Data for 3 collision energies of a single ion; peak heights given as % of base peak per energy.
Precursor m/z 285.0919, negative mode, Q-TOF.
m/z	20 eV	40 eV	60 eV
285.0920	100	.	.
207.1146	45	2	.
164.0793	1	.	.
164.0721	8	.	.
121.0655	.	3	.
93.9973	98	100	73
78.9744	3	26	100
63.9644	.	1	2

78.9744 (HNO2S-) becomes the base peak at high energy, while 285.0920 (C12H17N2O4S-) holds that role at low energy.
Name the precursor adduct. [M-H]-. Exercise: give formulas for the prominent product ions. 207.1146 C11H15N2O2-, 93.9973 CH4NO2S-, 78.9744 HNO2S-. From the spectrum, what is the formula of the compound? C12H18N2O4S. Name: N-(2-methanesulfonamidoethyl)-4-(methoxymethyl)benzamide. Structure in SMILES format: COCc1ccc(C(=O)NCCNS(C)(=O)=O)cc1.
